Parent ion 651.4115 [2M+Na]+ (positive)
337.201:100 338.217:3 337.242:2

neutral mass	314.2107
formula	C18H26N4O
fragments	337.201 C18H26N4NaO+
instrument	Bruker timsTOF Pro 2
collision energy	20/40/60 eV combined
ccs	262.1
